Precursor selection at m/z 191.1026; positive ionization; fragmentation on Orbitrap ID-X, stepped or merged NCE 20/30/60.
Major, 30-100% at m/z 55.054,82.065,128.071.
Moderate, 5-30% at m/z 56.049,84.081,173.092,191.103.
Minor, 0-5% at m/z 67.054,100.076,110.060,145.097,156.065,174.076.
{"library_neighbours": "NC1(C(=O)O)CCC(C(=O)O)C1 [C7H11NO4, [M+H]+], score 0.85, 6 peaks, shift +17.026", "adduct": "[M+H]+", "formula": "C7H14N2O4", "class": "Organic acids and derivatives / Carboxylic acids and derivatives", "smiles": "NC(CCCC(N)C(=O)O)C(=O)O", "name": "2,6-Diaminopimelic acid", "main_genus": "Streptomyces"}
